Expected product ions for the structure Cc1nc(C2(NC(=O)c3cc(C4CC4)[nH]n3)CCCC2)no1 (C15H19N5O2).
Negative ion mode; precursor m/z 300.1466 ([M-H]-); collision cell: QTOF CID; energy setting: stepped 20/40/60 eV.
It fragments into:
83.0259 100 C3H3N2O-
107.0623 16 C6H7N2-
148.0879 26 C8H10N3-
150.0655 3 C7H8N3O-
165.0774 7
230.1280 2
240.1257 61 C13H14N5-
258.1356 10 C13H16N5O-
282.1361 2 C15H16N5O-
300.1466 12 C15H18N5O2-
Ion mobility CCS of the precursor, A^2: 175.9
